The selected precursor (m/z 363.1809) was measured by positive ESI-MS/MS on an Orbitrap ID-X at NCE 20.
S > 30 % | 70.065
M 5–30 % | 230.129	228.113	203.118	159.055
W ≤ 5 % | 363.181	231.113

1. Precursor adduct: [M+H]+
2. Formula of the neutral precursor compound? C21H22N4O2
3. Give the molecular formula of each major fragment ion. 230.129 C13H16N3O+; 228.113 C13H14N3O+; 203.118 C12H15N2O+; 159.055 C9H7N2O+; 70.065 C4H8N+
4. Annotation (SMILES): c1(C)ccccc1-c1noc(C2CCCN2C(=O)Nc2ccc(C)cc2)n1
